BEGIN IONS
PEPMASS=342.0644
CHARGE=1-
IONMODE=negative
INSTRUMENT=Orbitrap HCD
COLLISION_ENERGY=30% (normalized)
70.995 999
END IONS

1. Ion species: [M-H]-
2. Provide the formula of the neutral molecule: C13H12F3N5OS
3. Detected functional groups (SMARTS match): amide, pyridine, trifluoromethyl
4. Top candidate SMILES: Cc1nnsc1C(=O)NC1CN(c2cc(C(F)(F)F)ccn2)C1
